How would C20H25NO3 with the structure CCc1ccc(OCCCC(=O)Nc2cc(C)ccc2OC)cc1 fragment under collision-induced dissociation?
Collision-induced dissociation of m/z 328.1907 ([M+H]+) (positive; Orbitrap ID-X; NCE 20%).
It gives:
206.1175; I=1.00
191.1065; I=0.69
138.0911; I=0.45
173.0960; I=0.37
69.0333; I=0.07
328.1899; I=0.05
135.0803; I=0.04
